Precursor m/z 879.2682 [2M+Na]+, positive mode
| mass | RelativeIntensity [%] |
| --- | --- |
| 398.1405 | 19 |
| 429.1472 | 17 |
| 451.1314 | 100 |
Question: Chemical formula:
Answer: C22H24N2O5S
Question: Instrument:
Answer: Bruker timsTOF Pro 2
Question: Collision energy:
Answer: 20 eV
Question: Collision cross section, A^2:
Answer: 272.2
